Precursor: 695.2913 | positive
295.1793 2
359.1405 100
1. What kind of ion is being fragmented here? [2M+Na]+
2. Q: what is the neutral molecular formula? C17H24N2O3S
3. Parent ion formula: C34H48N4NaO6S2+
4. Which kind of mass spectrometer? Bruker timsTOF Pro 2
5. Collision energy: 40 eV
6. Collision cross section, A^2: 256.1
